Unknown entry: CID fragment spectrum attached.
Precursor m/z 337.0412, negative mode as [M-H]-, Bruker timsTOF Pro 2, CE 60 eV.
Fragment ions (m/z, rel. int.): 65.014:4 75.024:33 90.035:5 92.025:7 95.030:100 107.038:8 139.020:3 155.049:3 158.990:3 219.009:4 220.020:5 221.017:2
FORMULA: C13H11FN4O4S
SMILES: N#CCCn1ccc(NS(=O)(=O)c2ccc(C(=O)O)cc2F)n1
